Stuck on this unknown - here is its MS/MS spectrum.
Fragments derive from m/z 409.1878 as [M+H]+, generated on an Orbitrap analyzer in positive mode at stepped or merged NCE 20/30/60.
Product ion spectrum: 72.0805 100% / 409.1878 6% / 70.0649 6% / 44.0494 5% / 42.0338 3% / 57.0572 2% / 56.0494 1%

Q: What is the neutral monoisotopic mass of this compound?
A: 408.1798
Q: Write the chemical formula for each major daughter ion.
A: 72.0805 C4H10N+; 70.0649 C4H8N+; 44.0494 C2H6N+
Q: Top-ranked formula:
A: C22H24N4O4
Q: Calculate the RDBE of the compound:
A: 13
Q: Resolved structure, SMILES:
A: CN(C)CCOc1cc(-c2cn[nH]c2)ccc1NC(=O)C1COc2ccccc2O1
